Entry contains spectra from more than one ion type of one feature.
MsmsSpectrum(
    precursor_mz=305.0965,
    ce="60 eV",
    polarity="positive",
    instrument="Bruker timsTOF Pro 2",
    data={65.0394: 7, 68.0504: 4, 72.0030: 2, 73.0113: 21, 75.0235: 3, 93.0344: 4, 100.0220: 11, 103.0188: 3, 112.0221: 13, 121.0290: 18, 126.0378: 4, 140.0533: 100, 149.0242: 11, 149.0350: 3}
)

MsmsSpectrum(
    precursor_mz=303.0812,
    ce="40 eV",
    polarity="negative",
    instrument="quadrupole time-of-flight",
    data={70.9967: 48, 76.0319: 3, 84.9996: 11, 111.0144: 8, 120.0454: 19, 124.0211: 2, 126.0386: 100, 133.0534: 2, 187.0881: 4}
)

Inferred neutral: 304.0892 from 305.0965 as [M+H]+; 304.0885 from 303.0812 as [M-H]-
FORMULA: C15H16N2O3S
FRAGMENTS: from the [M-H]- precursor, 126.0386 C6H8NS-; 120.0454 C7H6NO-; 111.0144 C5H5NS-; 84.9996 C3H3NS-
SMILES: Cc1csc(C(C)CNC(=O)c2ccc(C(=O)O)cc2)n1
